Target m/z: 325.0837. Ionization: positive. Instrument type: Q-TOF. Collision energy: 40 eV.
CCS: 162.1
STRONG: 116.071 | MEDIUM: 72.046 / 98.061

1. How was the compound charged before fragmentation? [M+H]+
2. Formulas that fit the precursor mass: C9H17ClN6O3S (-2.2 ppm), C12H15F3N2O3S (+2.7 ppm), C8H15F3N2O8 (-5.0 ppm); 87 CHNOPSFCl formulas within 10 ppm
3. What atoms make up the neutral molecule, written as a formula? C12H15F3N2O3S
4. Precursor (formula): C12H16F3N2O3S+
5. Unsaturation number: 5
6. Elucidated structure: CC(O)C(=O)NCCN=S(=O)(c1ccccc1)C(F)(F)F
